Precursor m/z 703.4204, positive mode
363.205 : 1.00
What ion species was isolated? [2M+Na]+. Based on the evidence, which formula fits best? C21H28N2O2. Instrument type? Bruker timsTOF Pro 2. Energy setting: 60 eV. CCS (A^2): 270.4.
